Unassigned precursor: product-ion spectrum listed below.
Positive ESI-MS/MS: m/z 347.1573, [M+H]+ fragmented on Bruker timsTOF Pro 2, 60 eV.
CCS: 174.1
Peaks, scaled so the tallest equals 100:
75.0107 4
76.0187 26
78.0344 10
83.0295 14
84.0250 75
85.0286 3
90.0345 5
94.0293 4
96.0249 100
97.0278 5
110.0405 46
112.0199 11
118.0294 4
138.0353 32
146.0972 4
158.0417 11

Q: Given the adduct [M+H]+, what is the neutral mass? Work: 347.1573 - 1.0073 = 346.1500 Da.
67 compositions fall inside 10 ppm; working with C19H20F2N2O2 (+2.1 ppm; RDBE 10).
Peak-by-peak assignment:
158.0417 C7H6F2NO+, loss of C12H15NO
138.0353 C7H5FNO+, loss of C12H16FNO
110.0405 C6H5FN+, loss of C13H16FNO2
78.0344 C5H4N+, loss of C14H17F2NO2
76.0187 C5H2N+, loss of C14H19F2NO2
Explained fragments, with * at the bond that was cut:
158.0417 *c1ncccc1OCC(F)F
78.0344 *c1cccnc1*
76.0187 *c1cccnc1*
Spectrum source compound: C1CC(C)(C)c2ccccc2N1C(=O)c1ncccc1OCC(F)F, C19H20F2N2O2.
